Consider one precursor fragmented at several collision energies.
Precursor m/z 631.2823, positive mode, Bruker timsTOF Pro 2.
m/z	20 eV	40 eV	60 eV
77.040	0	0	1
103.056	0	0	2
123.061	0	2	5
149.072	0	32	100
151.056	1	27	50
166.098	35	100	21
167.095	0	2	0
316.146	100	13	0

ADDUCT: [2M+H]+
FORMULA: C17H18FN3O2
SMILES: O=C(NC1CCOc2ccc(F)cc21)c1cc2n(n1)CCCC2
